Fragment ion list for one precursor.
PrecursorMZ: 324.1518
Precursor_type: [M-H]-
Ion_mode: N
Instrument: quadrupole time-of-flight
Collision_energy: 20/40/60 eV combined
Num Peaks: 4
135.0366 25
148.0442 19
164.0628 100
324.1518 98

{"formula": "C19H20FN3O", "smiles": "CCCC(C(=O)NCc1nc2cc(F)ccc2[nH]1)c1ccccc1", "name": "N-[(5-fluoro-1H-1,3-benzodiazol-2-yl)methyl]-2-phenylpentanamide"}
